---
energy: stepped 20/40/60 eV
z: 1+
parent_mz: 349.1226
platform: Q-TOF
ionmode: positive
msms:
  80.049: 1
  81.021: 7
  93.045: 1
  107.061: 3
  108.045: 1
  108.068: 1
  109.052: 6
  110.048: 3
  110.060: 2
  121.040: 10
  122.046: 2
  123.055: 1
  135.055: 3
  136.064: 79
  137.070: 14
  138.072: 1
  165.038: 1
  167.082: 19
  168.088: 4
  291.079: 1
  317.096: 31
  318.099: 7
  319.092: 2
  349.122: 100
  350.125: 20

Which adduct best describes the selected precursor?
[M+H]+
Give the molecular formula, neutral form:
C17H20N2O4S
Fragment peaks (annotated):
317.096 C16H17N2O3S+, 167.082 C8H11N2O2+, 136.064 C7H8N2O+
Top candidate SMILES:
O(C)CCn1cc(NS(=O)(=O)c2ccc3c(c2)CCC3)ccc1=O
